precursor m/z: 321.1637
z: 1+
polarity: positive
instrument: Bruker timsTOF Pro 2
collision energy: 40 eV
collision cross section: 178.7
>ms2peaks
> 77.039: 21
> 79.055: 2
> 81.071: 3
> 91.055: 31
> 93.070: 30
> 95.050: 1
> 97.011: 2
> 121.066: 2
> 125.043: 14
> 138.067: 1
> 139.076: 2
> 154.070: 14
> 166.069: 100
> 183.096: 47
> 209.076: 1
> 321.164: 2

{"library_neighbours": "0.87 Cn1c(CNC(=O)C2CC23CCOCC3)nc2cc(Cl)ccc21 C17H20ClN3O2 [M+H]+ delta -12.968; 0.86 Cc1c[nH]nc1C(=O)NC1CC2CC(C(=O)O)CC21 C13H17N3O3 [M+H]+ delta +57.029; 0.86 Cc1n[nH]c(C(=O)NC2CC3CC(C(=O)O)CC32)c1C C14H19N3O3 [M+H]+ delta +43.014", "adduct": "[M+H]+", "candidate_formulas": "C17H24N2O2S (+1.8 ppm), C15H29O3PS (-3.4 ppm), C13H24N2O7 (-6.0 ppm), C19H25ClO2 (+6.6 ppm); 34 CHNOPSFCl formulas within 10 ppm", "formula": "C17H24N2O2S", "precursor_ion": "C17H25N2O2S+", "fragments": "183.096 C9H15N2S+, 166.069 C9H12NS+, 93.070 C7H9+, 91.055 C7H7+, 77.039 C6H5+", "smiles": "Cc1nc2c(s1)CCCC2CNC(=O)C1CC12CCOCC2"}
